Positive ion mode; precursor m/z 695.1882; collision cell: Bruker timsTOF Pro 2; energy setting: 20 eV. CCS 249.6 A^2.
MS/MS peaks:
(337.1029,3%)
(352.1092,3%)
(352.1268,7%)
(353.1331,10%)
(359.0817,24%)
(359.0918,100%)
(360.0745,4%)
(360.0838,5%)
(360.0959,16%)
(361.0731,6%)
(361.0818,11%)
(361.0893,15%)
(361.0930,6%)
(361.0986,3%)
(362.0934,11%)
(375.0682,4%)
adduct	[2M+Na]+
neutral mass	336.0989
formula	C15H17ClN4O3
